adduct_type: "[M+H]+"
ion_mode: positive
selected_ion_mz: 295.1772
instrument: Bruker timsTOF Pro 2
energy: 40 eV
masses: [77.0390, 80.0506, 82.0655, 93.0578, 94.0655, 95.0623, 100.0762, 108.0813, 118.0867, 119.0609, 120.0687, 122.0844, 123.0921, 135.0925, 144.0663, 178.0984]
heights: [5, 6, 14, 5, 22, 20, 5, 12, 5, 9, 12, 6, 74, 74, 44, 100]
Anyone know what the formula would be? C14H22N4O3
Assigned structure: Cn1ncc(C2CC2)c1CNC(=O)N1CC(O)CC1CO
